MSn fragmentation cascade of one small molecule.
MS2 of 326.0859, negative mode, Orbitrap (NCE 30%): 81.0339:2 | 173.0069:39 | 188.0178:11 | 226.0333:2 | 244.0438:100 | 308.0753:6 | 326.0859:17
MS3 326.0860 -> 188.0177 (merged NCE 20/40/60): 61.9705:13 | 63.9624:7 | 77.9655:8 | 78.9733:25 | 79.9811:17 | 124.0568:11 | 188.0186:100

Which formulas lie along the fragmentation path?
C15H17FNO4S- -(C5H11FO3)-> C10H6NOS-
Which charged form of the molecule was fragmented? [M-H]-. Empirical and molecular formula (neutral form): C15H18FNO4S. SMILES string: Cc1cc(F)ccc1S(=O)(=O)NCC(C)(O)Cc1ccco1.
